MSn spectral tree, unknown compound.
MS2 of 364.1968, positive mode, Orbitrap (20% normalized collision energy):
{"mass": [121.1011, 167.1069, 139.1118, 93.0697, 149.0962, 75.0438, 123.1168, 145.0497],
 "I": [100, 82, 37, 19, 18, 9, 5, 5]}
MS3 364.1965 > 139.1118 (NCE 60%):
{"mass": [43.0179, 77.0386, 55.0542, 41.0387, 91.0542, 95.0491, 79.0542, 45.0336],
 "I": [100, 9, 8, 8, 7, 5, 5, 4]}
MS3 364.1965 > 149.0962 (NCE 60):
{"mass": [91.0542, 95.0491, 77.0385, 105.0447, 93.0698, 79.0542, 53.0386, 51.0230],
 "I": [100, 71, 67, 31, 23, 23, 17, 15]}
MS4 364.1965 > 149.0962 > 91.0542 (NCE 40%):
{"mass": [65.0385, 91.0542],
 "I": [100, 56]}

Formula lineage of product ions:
C16H30NO8+ -(C7H15NO7)-> C9H15O+
C16H30NO8+ -(C6H17NO7)-> C10H13O+ -(C3H6O)-> C7H7+
adduct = [M+NH4]+
formula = C16H26O8
smiles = CC(=CCO)CCC=C(C)C(=O)OC1OC(CO)C(O)C(O)C1O
name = [(2S,3R,4S,5S,6R)-3,4,5-trihydroxy-6-(hydroxymethyl)oxan-2-yl] (2E,6E)-8-hydroxy-2,6-dimethylocta-2,6-dienoate
reported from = Radermachera sinica, Penstemon virens
